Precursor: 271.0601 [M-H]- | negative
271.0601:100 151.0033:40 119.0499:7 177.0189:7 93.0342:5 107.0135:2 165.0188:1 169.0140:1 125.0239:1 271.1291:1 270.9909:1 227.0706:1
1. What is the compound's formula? C15H12O5
2. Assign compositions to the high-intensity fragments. 177.0189 C9H5O4-; 151.0033 C7H3O4-; 119.0499 C8H7O-
3. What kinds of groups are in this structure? ketone; phenol; benzene ring
4. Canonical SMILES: O=C1CC(c2ccc(O)cc2)Oc2cc(O)cc(O)c21
5. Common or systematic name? naringenin
6. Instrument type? Orbitrap ID-X
7. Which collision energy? NCE 20
